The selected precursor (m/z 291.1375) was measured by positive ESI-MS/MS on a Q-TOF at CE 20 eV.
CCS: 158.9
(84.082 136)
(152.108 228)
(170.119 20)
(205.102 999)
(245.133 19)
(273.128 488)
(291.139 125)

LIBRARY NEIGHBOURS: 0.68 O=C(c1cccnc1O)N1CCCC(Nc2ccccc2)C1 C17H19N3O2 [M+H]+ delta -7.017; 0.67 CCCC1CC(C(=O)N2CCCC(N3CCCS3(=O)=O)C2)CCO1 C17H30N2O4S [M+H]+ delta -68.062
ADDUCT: [M+H]+
CANDIDATE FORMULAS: C12H22N2O4S (+0.7 ppm), C12H19F5O2 (-1.0 ppm), C13H15FN6O (+3.7 ppm), C7H17F3N6O3 (-4.1 ppm), C8H15F5N6 (+8.2 ppm); 29 CHNOPSFCl formulas within 10 ppm
FORMULA: C12H22N2O4S
PRECURSOR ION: C12H23N2O4S+
FRAGMENTS: 273.128 C12H21N2O3S+, 205.102 C8H17N2O2S+, 152.108 C9H14NO+, 84.082 C5H10N+
DIAGNOSTIC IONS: 84.082 = tetrahydropyridinium (piperidine type)
SMILES: C1CCN(C(=O)C(C)(C)O)CC1N1CCCS1(=O)=O
